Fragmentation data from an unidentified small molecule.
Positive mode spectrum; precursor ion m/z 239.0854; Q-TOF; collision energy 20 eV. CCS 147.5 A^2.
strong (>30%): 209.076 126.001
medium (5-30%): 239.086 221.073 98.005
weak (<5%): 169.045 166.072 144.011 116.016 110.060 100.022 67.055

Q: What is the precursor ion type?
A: [M+H-CH3OH]+
Q: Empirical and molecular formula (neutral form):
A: C12H18N2O3S
Q: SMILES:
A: COC1(CO)CCCN(C(=O)c2cc(C)sn2)C1
